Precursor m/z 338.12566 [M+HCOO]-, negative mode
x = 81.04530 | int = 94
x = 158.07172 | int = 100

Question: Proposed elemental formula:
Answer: C16H15N5O
Question: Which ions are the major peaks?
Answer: 158.07172 C9H8N3-, 81.04530 C4H5N2-
Question: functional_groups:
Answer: amide, pyridine, imidazole
Question: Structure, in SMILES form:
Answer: Cc1nccn1-c1ccc(CNC(=O)c2cccnc2)cn1
Question: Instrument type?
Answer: Orbitrap ID-X
Question: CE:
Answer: NCE 60%
